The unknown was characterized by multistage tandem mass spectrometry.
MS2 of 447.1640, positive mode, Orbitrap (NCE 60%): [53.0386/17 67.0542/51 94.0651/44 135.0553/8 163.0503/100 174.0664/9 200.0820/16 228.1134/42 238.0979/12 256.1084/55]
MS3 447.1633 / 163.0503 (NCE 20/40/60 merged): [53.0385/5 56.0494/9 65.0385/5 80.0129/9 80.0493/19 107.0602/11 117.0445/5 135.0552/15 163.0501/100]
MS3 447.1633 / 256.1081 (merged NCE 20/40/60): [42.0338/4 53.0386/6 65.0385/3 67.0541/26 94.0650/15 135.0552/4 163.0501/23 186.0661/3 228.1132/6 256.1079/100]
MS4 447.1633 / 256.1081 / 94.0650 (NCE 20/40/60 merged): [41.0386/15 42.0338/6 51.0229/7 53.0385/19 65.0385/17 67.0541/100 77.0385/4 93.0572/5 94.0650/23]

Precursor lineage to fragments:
C22H22F3N4O3+, minus C8H8F3NO gives C14H14N3O2+, minus C8H6N2O2 gives C6H8N+
- Adduct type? [M+H]+
- What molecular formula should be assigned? C22H21F3N4O3
- Molecular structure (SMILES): COc1ccc(C(F)(F)F)cc1NC(=O)C1CCCN(c2ccc(-c3ccco3)nn2)C1
